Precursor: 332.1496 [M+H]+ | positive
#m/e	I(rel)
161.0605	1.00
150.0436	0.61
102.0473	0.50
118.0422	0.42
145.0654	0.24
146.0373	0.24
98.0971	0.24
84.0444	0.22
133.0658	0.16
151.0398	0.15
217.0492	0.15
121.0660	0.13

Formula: C18H21NO5
Precursor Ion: C18H22NO5+
Smiles: COc1ccc2c(CC(=O)N3CC(C)OC(C)C3)cc(=O)oc2c1
Name: 4-[2-(2,6-dimethylmorpholin-4-yl)-2-oxoethyl]-7-methoxy-2H-chromen-2-one
Instrument: Bruker timsTOF Pro 2
Collision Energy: 60 eV
Ccs: 183.7
